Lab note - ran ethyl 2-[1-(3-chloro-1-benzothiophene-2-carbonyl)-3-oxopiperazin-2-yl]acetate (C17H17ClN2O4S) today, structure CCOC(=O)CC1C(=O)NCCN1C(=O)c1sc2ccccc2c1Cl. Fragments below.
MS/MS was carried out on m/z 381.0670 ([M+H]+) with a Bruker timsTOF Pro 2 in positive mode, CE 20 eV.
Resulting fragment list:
- S [>30%]: 335.0252, 194.9670, 238.0094
- M [5-30%]: 293.0144
CCS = 186.6
